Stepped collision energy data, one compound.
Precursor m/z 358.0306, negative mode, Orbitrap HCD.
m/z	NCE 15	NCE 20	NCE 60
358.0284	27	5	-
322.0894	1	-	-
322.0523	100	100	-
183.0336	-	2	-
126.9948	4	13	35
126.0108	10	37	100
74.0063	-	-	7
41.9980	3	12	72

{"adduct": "[M+Cl]-", "fragments": "322.0523 C13H13ClN5OS-, 41.9980 CNO-", "formula": "C13H14ClN5OS", "smiles": "Cc1nnc(N2CC(NC(=O)Nc3cccc(Cl)c3)C2)s1"}
